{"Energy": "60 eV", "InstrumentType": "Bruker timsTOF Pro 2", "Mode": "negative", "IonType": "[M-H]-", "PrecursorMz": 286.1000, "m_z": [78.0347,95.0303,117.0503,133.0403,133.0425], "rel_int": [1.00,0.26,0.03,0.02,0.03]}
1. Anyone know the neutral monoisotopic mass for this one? 287.1070
2. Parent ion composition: C15H13FN3O2-
3. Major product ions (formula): 95.0303 C6H4F-, 78.0347 C5H4N-
4. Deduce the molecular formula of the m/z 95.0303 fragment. C6H4F-
5. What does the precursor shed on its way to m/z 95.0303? C9H9N3O2
6. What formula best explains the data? C15H14FN3O2
7. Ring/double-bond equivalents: 10
8. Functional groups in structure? amide; benzene ring; pyridine; aryl fluoride
9. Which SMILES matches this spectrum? c1ccc(F)cc1CNC(=O)CNC(=O)c1ccncc1
10. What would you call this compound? N-[(3-fluorophenyl)methyl]-2-[(pyridin-4-yl)formamido]acetamide
